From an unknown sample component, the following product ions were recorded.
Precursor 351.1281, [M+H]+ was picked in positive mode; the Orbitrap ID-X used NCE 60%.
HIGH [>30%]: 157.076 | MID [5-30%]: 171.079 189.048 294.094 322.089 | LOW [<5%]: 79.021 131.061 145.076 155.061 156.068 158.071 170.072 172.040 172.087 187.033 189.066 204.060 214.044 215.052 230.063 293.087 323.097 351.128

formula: C19H18N4OS
smiles: CCOc1ccc(Nc2nc(-c3c(C)nc4ccccn34)cs2)cc1
